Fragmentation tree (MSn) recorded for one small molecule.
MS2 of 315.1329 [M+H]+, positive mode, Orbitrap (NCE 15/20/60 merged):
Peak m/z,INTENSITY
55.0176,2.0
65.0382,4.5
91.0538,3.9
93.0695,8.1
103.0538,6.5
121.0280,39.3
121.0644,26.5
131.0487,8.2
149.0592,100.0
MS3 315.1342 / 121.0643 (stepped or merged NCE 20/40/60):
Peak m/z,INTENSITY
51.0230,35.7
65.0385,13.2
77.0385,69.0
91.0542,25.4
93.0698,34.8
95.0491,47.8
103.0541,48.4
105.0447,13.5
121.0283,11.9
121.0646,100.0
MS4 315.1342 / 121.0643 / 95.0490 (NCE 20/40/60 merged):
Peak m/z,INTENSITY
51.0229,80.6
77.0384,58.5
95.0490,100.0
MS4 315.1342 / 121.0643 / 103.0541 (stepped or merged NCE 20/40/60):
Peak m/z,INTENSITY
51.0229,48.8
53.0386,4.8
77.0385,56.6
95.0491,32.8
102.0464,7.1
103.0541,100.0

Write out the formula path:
C17H19N2O4+, minus C9H10N2O3 gives C8H9O+, minus C2H2 gives C6H7O+
C17H19N2O4+, minus C9H10N2O3 gives C8H9O+, minus H2O gives C8H7+
Q: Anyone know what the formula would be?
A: C17H18N2O4
Q: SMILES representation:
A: CCOc1ccccc1C(=O)NN1C(=O)C2CC=CCC2C1=O
